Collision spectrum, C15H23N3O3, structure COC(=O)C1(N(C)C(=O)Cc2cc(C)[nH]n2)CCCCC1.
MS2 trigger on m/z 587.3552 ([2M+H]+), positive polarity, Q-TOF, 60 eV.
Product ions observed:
strong (>30%): 112.113 234.161
medium (5-30%): 95.061 172.134 203.118 262.155
weak (<5%): 123.056
Ion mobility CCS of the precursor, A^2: 239.7
